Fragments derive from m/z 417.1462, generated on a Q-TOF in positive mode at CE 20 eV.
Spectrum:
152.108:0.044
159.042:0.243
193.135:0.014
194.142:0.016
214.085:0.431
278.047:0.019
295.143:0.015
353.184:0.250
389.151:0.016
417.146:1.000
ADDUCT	[M+H]+
FORMULA	C19H23F3N2O3S
SMILES	O=C1CCC2CN(S(=O)(=O)Cc3cccc(C(F)(F)F)c3)CCC2N1C1CC1
